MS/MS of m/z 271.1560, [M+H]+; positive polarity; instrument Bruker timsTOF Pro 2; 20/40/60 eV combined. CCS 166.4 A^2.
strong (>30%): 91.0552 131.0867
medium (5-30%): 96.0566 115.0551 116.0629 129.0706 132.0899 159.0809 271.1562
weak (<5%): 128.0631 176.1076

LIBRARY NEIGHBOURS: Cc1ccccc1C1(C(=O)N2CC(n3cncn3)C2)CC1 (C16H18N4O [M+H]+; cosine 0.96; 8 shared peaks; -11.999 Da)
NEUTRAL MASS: 270.1481
CANDIDATE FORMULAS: C15H18N4O (+2.5 ppm), C11H23FO6 (+3.2 ppm), C13H23N2O2P (-3.7 ppm), C10H18F4N4 (+7.3 ppm), C12H24F2O2S (+8.2 ppm); 15 CHNOPSFCl formulas within 10 ppm
FORMULA: C15H18N4O
FRAGMENTS: 159.0809 C11H11O+; 131.0867 C10H11+; 129.0706 C10H9+; 128.0631 C10H8+; 116.0629 C9H8+; 115.0551 C9H7+; 96.0566 C4H6N3+; 91.0552 C7H7+
NAME: 1-(3-methylphenyl)-N-[1-(1H-1,2,4-triazol-3-yl)ethyl]cyclopropane-1-carboxamide
SMILES: Cc1cccc(C2(C(=O)NC(C)c3nc[nH]n3)CC2)c1
